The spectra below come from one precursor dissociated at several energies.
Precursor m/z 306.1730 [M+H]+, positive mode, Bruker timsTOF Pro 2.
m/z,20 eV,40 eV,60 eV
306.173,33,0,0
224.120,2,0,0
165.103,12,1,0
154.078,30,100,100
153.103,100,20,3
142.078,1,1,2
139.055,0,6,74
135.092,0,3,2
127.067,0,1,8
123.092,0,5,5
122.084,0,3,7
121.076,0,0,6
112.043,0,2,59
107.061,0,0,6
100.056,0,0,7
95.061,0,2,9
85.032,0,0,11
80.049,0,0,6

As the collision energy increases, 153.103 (C8H13N2O+) gives way to 154.078 (C7H9FN3+) as the dominant ion.
Q: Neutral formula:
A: C15H20FN5O
Q: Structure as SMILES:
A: CCc1ncnc(NCC2CCOC2c2ccnn2C)c1F
